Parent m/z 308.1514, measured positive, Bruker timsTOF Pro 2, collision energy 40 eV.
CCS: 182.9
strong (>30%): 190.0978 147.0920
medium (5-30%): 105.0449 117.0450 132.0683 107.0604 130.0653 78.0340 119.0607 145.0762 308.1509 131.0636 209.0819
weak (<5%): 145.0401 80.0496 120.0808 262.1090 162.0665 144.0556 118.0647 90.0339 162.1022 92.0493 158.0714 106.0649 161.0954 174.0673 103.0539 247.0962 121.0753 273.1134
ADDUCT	[M+H]+
PRECURSOR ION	C17H18N5O+
FORMULA	C17H17N5O
SMILES	c1ccncc1N1CCC(NC(=O)c2ccc(C#N)c(C)n2)C1
